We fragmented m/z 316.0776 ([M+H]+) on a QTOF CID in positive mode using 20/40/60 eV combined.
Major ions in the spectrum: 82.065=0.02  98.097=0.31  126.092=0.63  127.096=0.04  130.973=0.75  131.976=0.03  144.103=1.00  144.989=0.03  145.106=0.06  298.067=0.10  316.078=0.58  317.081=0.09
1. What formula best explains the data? C14H18ClNO3S
2. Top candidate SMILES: O=C(CCc1cc(Cl)cs1)N1CCCC(C(=O)O)C1C
